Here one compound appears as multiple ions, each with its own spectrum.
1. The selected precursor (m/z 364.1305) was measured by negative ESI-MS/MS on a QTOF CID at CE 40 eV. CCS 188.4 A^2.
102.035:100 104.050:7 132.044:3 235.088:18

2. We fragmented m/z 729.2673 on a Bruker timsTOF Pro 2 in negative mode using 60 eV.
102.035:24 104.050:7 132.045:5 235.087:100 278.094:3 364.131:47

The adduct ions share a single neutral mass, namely 365.1378 from 364.1305 as [M-H]-; 365.1373 from 729.2673 as [2M-H]-.
- Write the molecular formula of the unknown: C20H19N3O4
- Major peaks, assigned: from the [M-H]- precursor, 235.088 C15H11N2O-
- Give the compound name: (2S)-3-[(3-benzyl-4-oxo-3,4-dihydrophthalazin-1-yl)formamido]-2-methylpropanoic acid
- SMILES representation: CC(CNC(=O)c1nn(Cc2ccccc2)c(=O)c2ccccc12)C(=O)O
